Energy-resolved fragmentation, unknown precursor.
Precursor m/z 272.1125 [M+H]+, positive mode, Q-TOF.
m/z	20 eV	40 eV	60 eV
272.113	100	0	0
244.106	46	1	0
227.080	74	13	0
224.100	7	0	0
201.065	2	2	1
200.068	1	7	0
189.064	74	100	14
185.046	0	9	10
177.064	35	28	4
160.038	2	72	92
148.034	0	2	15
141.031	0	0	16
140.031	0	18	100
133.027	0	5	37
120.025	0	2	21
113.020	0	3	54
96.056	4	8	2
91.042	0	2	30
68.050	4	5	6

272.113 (C11H13F3N5+) rules the low-energy spectrum, and 140.031 (C7H4F2N+) rules the high-energy one.
Formula	C11H12F3N5
Name	3-methyl-N-[2-(1H-1,2,3-triazol-4-yl)ethyl]-5-(trifluoromethyl)pyridin-2-amine
Smiles	Cc1cc(C(F)(F)F)cnc1NCCc1c[nH]nn1
